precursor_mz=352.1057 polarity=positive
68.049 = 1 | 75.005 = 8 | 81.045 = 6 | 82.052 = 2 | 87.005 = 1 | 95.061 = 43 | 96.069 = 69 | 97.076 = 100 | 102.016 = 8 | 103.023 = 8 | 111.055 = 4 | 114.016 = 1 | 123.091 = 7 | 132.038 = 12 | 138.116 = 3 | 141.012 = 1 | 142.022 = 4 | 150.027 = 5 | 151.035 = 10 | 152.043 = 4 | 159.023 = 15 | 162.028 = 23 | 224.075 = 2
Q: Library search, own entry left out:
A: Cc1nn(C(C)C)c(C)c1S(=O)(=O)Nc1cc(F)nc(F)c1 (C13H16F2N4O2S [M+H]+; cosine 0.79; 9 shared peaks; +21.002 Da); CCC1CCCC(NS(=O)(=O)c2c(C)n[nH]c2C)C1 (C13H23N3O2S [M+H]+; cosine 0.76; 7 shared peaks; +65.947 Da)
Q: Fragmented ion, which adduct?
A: [M+H]+
Q: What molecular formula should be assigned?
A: C12H16F3N5O2S
Q: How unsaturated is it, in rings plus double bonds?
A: 6
Q: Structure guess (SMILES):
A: Cc1nn(C(C)C)c(C)c1S(=O)(=O)Nc1cc(C(F)(F)F)n[nH]1
Q: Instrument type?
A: Bruker timsTOF Pro 2
Q: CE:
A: 60 eV
Q: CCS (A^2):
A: 176.2
